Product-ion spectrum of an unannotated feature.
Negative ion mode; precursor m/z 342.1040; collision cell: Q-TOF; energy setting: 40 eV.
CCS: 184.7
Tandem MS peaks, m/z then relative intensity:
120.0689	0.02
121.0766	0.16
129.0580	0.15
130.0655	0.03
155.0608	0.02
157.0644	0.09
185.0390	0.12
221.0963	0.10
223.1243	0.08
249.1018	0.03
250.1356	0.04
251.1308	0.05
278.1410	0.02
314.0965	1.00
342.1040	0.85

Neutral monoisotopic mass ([M-H]-): 342.1040 + 1.0073 = 343.1113 Da
formula_candidates=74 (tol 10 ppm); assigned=C16H17N5O2S; error=+2.9 ppm; rdbe=11
Diagnostic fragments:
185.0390 C7H9N2O2S-, loss of C9H7N3
121.0766 C7H9N2-, loss of C9H7N3O2S
Which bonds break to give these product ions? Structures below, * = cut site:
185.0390 *S(=O)(=O)c1cnc2n1CCCC2
121.0766 *c1cnc2n1CCCC2
Pretty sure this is O=S(=O)(Nc1ccc(-c2cn[nH]c2)cc1)c1cnc2n1CCCC2 - formula checks out as C16H17N5O2S.
